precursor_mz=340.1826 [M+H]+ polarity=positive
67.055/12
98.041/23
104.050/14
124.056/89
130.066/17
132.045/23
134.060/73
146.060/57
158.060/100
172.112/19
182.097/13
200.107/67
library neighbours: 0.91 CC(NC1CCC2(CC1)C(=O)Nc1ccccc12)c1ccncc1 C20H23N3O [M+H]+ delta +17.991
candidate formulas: C20H22FN3O (+1.9 ppm), C18H27FNO2P (-3.0 ppm), C13H19F2N9 (+6.4 ppm); 31 CHNOPSFCl formulas within 10 ppm
formula: C20H22FN3O
smiles: CC(NC1CCC2(CC1)C(=O)Nc1ccccc12)c1ccncc1F
name: 4-{[1-(3-fluoropyridin-4-yl)ethyl]amino}-1',2'-dihydrospiro[cyclohexane-1,3'-indol]-2'-one
instrument: Bruker timsTOF Pro 2
collision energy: 40 eV
ccs: 179.1
